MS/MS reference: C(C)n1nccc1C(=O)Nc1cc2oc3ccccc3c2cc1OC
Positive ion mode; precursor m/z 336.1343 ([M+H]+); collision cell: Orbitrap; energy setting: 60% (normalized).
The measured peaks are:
{69.0444, 4%} {81.0444, 2%} {95.0237, 100%} {97.0758, 3%} {113.0344, 26%} {123.0551, 4%} {198.0551, 9%} {199.0630, 7%} {213.0789, 2%} {214.0867, 3%} {275.0701, 3%}
